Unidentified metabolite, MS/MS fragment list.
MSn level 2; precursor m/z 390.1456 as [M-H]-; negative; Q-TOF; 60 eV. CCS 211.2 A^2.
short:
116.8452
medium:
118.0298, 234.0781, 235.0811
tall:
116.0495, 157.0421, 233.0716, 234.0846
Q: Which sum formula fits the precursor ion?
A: C22H20N3O4-
Q: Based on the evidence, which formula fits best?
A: C22H21N3O4
Q: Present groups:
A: carboxylic acid; amide; methoxy; benzene ring; pyrrolidine; pyrazole
Q: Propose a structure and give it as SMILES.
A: C(=O)(c1cn(-c2ccccc2)nc1-c1ccc(OC)cc1)N1CCC(C(=O)O)C1
